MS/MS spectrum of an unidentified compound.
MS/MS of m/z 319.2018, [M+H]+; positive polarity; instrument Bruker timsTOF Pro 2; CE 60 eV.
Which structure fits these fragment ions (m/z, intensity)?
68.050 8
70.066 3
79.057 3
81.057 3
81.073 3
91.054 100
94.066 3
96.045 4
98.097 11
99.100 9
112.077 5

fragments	112.077 C6H10NO+; 98.097 C6H12N+; 96.045 C5H6NO+; 91.054 C7H7+; 68.050 C4H6N+
formula	C18H26N2O3
rdbe	7
smiles	C1(C(C)O)CCN(C(=O)C(=O)NC(C)CCc2ccccc2)C1
